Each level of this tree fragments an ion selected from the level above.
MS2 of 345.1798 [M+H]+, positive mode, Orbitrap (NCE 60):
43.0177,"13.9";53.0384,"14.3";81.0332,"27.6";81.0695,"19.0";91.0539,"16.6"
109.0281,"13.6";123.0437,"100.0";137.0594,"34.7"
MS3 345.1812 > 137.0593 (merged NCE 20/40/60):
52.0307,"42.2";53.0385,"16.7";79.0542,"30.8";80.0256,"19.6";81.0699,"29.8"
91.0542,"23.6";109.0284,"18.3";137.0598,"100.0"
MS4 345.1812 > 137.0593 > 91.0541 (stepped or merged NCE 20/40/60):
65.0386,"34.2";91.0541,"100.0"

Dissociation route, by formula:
C19H25N2O4+ -(C11H16N2O2)-> C8H9O2+ -(CH2O2)-> C7H7+
FORMULA	C19H24N2O4
SMILES	CCCc1occc1C(=O)N1CCN(C(=O)c2cc(C)oc2C)CC1
